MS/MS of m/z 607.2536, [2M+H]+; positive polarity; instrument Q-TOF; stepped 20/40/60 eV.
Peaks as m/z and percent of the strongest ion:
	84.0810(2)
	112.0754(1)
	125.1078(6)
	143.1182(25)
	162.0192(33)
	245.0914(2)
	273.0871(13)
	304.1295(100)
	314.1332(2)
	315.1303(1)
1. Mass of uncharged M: 303.1219
2. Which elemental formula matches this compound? C15H17N3O4
3. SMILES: CNC(=O)C1CCCN(C(=O)c2ccc3oc(=O)[nH]c3c2)C1
